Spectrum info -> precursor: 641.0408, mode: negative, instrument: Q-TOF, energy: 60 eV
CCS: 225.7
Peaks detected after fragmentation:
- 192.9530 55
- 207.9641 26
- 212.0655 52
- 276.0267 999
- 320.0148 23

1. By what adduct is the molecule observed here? [2M-H]-
2. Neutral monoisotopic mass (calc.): 321.0238
3. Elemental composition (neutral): C12H13ClFNO4S
4. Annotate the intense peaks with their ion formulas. 276.0267 C11H12ClFNO2S-; 192.9530 C6H3ClFO2S-
5. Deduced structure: C(=O)(O)C1CCCN(S(=O)(=O)c2cc(F)cc(Cl)c2)C1
